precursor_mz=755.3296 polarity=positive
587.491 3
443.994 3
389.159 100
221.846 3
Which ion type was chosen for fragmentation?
[2M+Na]+
What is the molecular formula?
C20H22N4O3
Major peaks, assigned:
389.159 C20H22N4NaO3+
Instrument:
Bruker timsTOF Pro 2
Energy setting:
20 eV
Collision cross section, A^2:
279.6
